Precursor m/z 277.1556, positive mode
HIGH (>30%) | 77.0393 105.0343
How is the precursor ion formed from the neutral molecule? [M+H]+. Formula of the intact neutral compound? C15H20N2O3. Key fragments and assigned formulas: 105.0343 C7H5O+; 77.0393 C6H5+. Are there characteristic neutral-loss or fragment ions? 105.0343 = benzoyl; 77.0393 = phenyl. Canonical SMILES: CC(C(=O)O)N1CCCN(C(=O)c2ccccc2)CC1. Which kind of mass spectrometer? Bruker timsTOF Pro 2. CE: 60 eV.
